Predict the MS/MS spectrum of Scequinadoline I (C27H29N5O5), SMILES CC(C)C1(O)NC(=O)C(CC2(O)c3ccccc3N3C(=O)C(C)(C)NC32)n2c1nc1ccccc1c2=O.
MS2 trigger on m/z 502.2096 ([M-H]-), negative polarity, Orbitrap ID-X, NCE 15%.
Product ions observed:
268.1076|57 434.1526|3(C27H20N3O3-) 484.1963|100
